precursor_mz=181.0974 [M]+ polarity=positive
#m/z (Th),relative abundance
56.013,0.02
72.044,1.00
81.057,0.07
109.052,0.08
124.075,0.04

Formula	C9H13N2O2+
Fragments	109.052 C6H7NO+, 81.057 C5H7N+, 72.044 C3H6NO+
Name	pyridostigmine
Smiles	CN(C)C(=O)Oc1ccc[n+](C)c1
Instrument	Orbitrap ID-X
Collision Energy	NCE 60%
